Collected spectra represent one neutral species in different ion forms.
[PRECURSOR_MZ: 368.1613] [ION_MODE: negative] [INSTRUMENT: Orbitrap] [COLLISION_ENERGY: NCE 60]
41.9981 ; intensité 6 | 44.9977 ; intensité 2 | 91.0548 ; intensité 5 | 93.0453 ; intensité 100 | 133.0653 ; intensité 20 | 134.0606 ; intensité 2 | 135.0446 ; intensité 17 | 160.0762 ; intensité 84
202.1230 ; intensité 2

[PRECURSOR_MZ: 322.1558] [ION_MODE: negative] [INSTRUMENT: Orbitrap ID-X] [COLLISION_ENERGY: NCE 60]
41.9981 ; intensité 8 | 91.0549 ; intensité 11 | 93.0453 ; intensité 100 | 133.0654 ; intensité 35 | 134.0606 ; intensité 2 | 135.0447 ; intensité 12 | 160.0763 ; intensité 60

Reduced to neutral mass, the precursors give 323.1631 from 368.1613 as [M+HCOO]-; 323.1631 from 322.1558 as [M-H]-.
Q: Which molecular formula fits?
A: C19H21N3O2
Q: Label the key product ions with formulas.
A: from the [M-H]- precursor, 160.0763 C10H10NO-; 133.0654 C9H9O-; 93.0453 C5H5N2-; 91.0549 C7H7-; 41.9981 CNO-
Q: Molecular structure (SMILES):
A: Cc1ccc(C(=O)N2CCCC(C(=O)Nc3ccncc3)C2)cc1
Q: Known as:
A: 1-(4-methylbenzoyl)-N-(pyridin-4-yl)piperidine-3-carboxamide
